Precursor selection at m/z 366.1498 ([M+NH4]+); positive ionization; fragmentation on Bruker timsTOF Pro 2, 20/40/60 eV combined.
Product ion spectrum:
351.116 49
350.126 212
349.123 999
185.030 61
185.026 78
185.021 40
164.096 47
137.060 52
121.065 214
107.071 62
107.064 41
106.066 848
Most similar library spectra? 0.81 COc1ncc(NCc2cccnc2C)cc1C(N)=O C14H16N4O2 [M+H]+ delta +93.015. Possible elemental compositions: C12H23F3N2O2S2 (+1.9 ppm), C13H20N2O9 (-2.6 ppm), C17H20N2O4S (+4.6 ppm), C15H22FO6P (+6.2 ppm), C18H21O5P (+9.5 ppm); 93 CHNOPSFCl formulas within 10 ppm. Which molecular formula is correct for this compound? C17H20N2O4S. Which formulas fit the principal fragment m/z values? 349.123 C17H21N2O4S+, 185.026 C8H9O3S+, 164.096 C9H12N2O+, 121.065 C8H9O+, 106.066 C7H8N+. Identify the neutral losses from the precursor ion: H3N (ammonia from the adduct) to 349.123. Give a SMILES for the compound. CNC(=O)Cc1ccc(NS(=O)(=O)c2ccc(OC)cc2C)cc1.
